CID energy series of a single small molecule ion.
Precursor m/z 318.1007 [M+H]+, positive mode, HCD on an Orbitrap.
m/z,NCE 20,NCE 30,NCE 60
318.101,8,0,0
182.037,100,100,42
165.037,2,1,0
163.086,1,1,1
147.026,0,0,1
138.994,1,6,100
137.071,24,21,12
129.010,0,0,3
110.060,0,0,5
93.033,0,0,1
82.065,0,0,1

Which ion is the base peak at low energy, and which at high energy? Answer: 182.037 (C9H9ClNO+) and 138.994 (C7H4ClO+), respectively.
- Proposed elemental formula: C16H16ClN3O2
- Which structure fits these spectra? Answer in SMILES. O=C(NCCn1cnc(C2CC2)cc1=O)c1ccc(Cl)cc1
